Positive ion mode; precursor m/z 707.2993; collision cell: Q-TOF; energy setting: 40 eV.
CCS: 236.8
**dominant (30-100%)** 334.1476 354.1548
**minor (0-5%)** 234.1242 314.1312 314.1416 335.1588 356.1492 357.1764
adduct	[2M+H]+
formula	C16H18F3N5O
groups	urea, pyridine, imidazole, trifluoromethyl
smiles	CN(CC1CCc2nc(C(F)(F)F)cn2C1)C(=O)Nc1cccnc1
